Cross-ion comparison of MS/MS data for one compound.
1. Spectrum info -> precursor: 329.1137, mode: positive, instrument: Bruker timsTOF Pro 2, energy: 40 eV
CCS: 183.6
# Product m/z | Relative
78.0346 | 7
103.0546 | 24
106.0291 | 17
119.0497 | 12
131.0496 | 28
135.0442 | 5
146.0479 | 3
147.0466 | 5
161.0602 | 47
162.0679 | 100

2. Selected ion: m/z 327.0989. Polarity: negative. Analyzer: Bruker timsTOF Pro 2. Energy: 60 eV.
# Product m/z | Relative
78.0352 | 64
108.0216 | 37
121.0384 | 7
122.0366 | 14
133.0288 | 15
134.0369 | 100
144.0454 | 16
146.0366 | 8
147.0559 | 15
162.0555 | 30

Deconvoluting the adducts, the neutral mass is 328.1064 from 329.1137 as [M+H]+; 328.1062 from 327.0989 as [M-H]-.
FORMULA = C17H16N2O5
FRAGMENTS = from the [M+H]+ precursor, 162.0679 C10H10O2+, 161.0602 C10H9O2+, 131.0496 C9H7O+, 106.0291 C6H4NO+, 103.0546 C8H7+
NAME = 5-[(8-methoxy-3,4-dihydro-2H-1-benzopyran-3-yl)carbamoyl]pyridine-2-carboxylic acid
SMILES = COc1cccc2c1OCC(NC(=O)c1ccc(C(=O)O)nc1)C2
